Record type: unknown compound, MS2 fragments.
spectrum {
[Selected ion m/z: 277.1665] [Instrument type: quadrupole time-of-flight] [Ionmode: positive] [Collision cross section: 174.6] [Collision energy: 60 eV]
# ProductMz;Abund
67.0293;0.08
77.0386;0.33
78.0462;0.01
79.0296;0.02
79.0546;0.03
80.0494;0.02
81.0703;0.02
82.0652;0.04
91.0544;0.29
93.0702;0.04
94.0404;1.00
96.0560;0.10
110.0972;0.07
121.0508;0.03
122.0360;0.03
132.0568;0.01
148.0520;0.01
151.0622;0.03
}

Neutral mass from [M+H]+: 277.1665 - 1.0073 = 276.1592 Da.
How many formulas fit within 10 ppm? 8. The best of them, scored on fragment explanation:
C14H20N4O2 +2.2 ppm, 100%
C12H25N2O3P -3.8 ppm, 70%
C13H25ClN2O2 -4.5 ppm, 62%
Most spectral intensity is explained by C14H20N4O2; it sits at +2.2 ppm with RDBE 7.
Subformula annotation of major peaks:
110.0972 C7H12N+, loss of C7H9N3O2
96.0560 C4H6N3+, loss of C10H15NO2
94.0404 C4H4N3+, loss of C10H17NO2
91.0544 C7H7+, loss of C7H14N4O2
77.0386 C6H5+, loss of C8H16N4O2
Which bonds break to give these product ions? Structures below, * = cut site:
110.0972 *NC1CC(*)C12CCC2
96.0560 *c1nccnc1N
94.0404 *c1nccnc1N
91.0544 *C1CC(*)C12CCC2
Structure: C1(OCC)CC(NC(=O)c2nccnc2N)C12CCC2 (C14H20N4O2).
